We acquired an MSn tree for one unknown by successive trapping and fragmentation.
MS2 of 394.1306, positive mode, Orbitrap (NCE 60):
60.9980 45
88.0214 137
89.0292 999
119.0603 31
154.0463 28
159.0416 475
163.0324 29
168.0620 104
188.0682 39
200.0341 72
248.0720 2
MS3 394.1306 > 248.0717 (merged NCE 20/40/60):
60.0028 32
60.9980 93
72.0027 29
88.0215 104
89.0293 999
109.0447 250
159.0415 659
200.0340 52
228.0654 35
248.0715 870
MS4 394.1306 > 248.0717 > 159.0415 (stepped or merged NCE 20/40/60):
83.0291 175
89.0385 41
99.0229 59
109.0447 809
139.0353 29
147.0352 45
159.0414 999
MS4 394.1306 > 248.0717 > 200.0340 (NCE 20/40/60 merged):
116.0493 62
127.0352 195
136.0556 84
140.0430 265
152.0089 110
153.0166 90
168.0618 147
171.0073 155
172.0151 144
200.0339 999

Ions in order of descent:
C18H19F3N5S+ -(C7H6N4)-> C11H13F3NS+ -(C3H7NS)-> C8H6F3+
C18H19F3N5S+ -(C7H6N4)-> C11H13F3NS+ -(C2H5F)-> C9H8F2NS+
{"adduct": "[M+H]+", "formula": "C18H18F3N5S", "smiles": "FC(F)(F)c1ccccc1CNCCCSc1nnnn1-c1ccccc1"}
